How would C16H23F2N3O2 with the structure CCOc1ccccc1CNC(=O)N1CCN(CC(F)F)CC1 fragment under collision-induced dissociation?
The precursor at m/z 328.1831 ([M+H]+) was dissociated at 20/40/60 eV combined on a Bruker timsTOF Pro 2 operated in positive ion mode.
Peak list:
88.056;5 C4H7FN+|91.055;29 C7H7+|107.050;7|107.086;5 C8H11+|108.062;19 C4H8F2N+|135.081;55 C9H11O+|149.089;3 C6H11F2N2+|151.104;100 C6H13F2N2+|177.084;7 C7H11F2N2O+
Collision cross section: 177.0
